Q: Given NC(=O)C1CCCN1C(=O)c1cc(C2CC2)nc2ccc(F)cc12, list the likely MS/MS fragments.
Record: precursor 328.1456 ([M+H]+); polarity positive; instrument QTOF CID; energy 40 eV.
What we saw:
185.0642:18[C12H8FN+] 186.0719:84[C12H9FN+] 187.0796:100[C12H10FN+] 214.0666:80[C13H9FNO+] 255.1292:39[C16H16FN2+] 328.1453:29[C18H19FN3O2+]
